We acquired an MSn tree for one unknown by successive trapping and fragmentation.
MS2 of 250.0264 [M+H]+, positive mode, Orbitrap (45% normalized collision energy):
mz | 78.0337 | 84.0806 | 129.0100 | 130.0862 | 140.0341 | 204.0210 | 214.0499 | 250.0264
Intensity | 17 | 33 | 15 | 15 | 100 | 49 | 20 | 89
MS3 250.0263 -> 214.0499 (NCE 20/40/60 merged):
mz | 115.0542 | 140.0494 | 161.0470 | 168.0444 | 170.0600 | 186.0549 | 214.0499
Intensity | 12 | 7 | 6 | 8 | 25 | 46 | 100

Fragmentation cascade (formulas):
C12H9ClNO3+ -(ClH)-> C12H8NO3+
Formula	C12H8ClNO3
Smiles	O=C(O)c1ccc(=O)n(-c2cccc(Cl)c2)c1
